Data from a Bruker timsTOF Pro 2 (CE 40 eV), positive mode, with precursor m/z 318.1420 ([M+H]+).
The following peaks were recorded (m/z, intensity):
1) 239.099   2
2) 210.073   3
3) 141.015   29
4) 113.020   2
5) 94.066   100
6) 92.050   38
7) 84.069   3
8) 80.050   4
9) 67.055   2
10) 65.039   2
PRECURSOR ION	C17H18F2N3O+
FRAGMENTS	210.073 C11H10F2NO+; 141.015 C7H3F2O+; 94.066 C6H8N+; 92.050 C6H6N+
FORMULA	C17H17F2N3O
GROUPS	amide, tertiary amine, benzene ring, pyridine, piperazine, aryl fluoride
SMILES	O=C(c1cccc(F)c1F)N1CCN(Cc2cccnc2)CC1
